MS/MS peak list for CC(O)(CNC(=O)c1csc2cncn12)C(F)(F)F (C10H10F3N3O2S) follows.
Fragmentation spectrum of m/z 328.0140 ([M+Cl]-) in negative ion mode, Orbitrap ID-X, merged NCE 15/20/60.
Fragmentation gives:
Mass | Abundance % | Annotation
:-: | :-: | :-:
292.0371 | 100 | C10H9F3N3O2S-
123.0017 | 39 | 
222.0336 | 12 | C9H8N3O2S-
98.0242 | 10 | C4H4NO2-
68.9952 | 9 | CF3-
328.0142 | 7 | 
41.9981 | 7 | CNO-
168.0272 | 7 | 
70.0293 | 5 | C3H4NO-
57.9751 | 5 | 
